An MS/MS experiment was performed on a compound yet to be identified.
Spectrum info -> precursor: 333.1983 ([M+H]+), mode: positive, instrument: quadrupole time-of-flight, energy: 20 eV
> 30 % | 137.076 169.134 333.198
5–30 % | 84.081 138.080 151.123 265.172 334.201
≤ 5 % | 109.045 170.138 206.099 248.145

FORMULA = C19H25FN2O2
SMILES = CC(C)(C(=O)N1CCC(NC(=O)C2CC2)CC1)c1cccc(F)c1
